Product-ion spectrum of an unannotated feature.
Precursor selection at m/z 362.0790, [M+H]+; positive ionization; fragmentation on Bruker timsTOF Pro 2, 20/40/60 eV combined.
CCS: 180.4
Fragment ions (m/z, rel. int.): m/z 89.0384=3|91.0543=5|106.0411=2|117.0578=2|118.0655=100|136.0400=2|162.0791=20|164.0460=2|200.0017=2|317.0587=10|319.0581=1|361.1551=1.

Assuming [M+H]+, what neutral mass results? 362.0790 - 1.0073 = 361.0717 Da.
Candidate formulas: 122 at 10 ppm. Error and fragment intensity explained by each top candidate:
C18H16ClNO5 +0.1 ppm, 99%
C17H16NO6P +0.6 ppm, 99%
C17H8FN7O2 -1.7 ppm, 99%
C16H15N3O5S -4.2 ppm, 98%
Fragment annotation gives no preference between C16H15N3O5S and C18H16ClNO5; C16H15N3O5S is the formula (-4.2 ppm, RDBE 11).
Taking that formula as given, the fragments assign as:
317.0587 C15H13N2O4S+, loss of formamide (or NH3 + CO) (CH3NO)
162.0791 C9H10N2O+, loss of C7H6NO4S
118.0655 C8H8N+, loss of C8H8N2O5S
91.0543 C7H7+, loss of C9H9N3O5S; benzyl/tropylium
89.0384 C7H5+, loss of C9H11N3O5S
We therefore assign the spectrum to Cc1ccc(S(=O)(=O)N2c3ccccc3CC2C(N)=O)cc1[N+](=O)[O-], a compound of formula C16H15N3O5S.
